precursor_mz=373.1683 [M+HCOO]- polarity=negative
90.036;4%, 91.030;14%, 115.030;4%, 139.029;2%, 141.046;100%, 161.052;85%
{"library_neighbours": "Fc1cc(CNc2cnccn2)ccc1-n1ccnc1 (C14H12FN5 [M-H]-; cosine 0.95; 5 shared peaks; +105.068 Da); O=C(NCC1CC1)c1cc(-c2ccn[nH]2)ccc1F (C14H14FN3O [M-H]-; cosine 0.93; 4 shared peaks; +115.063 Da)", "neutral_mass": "328.1699", "formula": "C18H21FN4O", "fragments": "161.052 C9H6FN2-; 141.046 C9H5N2-; 91.030 C5H3N2-", "smiles": "c1(F)cc(CNC(=O)NC(C2CC2)C2CC2)ccc1-n1ccnc1", "instrument": "Bruker timsTOF Pro 2", "collision_energy": "60 eV", "ccs": "194.8"}
